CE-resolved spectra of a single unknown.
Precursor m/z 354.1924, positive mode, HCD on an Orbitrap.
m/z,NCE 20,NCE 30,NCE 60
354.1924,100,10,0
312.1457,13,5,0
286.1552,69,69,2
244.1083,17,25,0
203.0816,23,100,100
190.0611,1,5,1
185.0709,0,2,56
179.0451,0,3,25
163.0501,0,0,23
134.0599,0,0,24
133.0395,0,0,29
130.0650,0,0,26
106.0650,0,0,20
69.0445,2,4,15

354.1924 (C19H24N5O2+) is most intense at low collision energy but is overtaken by 203.0816 (C11H11N2O2+) at high collision energy.
Which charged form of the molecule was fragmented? [M+H]+. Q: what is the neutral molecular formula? C19H23N5O2. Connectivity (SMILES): CC(C)c1noc2nc(C)cc(C(=O)N3CCCC(n4ccnc4)C3)c12.
